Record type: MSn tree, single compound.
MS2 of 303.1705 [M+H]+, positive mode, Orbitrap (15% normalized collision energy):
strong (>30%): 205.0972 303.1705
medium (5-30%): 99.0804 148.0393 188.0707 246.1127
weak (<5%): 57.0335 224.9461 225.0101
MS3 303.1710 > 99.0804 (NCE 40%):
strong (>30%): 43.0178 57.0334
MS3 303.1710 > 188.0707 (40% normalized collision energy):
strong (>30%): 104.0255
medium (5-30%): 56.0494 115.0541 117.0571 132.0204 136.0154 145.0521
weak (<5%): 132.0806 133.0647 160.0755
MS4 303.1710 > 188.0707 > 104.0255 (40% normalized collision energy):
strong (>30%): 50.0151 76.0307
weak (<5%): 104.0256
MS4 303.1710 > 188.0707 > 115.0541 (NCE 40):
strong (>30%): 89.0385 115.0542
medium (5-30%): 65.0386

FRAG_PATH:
C17H23N2O3+ -(C11H12N2O2)-> C6H11O+
C17H23N2O3+ -(C6H13NO)-> C11H10NO2+ -(C4H6NO)-> C7H4O+
Chemical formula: C17H22N2O3. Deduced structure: CC1(NC(=O)c2ccc(C(=O)NC3CC3)cc2)CCCOC1.
